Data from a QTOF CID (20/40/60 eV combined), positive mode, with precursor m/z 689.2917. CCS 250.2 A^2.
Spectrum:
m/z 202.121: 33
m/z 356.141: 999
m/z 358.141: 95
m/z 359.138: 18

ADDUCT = [2M+Na]+
NEUTRAL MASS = 333.1511
FORMULA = C17H23N3O2S
SMILES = C(Cc1ccc(OC)cc1)C(C)NC(=O)NCc1nc(C)cs1
